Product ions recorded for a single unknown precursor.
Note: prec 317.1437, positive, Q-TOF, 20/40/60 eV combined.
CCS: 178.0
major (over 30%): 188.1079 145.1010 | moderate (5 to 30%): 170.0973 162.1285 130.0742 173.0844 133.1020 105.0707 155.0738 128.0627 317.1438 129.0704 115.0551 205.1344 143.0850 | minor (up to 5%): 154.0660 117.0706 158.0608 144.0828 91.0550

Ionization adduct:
[M+H]+
Q: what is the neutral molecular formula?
C16H20N4OS
Compound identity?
5,7-dimethyl-N-[1-(1,2,3-thiadiazol-4-yl)ethyl]-1,2,3,4-tetrahydroisoquinoline-2-carboxamide
Structure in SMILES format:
Cc1cc(C)c2c(c1)CN(C(=O)NC(C)c1csnn1)CC2
